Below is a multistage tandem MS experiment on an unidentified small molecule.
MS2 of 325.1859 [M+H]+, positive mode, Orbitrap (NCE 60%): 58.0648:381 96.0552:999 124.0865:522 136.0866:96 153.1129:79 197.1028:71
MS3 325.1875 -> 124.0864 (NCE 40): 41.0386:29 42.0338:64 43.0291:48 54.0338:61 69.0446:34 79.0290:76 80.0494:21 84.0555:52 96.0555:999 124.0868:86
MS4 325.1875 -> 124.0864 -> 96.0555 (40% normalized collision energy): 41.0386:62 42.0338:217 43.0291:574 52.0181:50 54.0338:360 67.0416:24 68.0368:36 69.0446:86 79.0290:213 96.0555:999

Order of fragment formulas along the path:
C15H25N4O4+ -(C9H15NO4)-> C6H10N3+ -(C2H4)-> C4H6N3+
- Based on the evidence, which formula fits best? C15H24N4O4
- Compound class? Organoheterocyclic compounds / Pyrrolopyrazoles
- SMILES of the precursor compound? C1c2c(N)nn(C(=O)OCC)c2C(C)(C)N1C(=O)OC(C)(C)C
